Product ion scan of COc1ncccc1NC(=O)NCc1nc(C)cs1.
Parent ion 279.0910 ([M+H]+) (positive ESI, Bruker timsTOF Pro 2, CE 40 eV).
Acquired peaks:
70.9962/21 72.0042/41 110.0482/113 [C5H6N2O+] 112.0223/1000 [C5H6NS+] 125.0715/46 [C6H9N2O+] 129.0490/26 [C5H9N2S+] 136.0274/137 [C6H4N2O2+] 151.0509/106 [C7H7N2O2+]
Ion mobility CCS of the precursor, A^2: 163.9
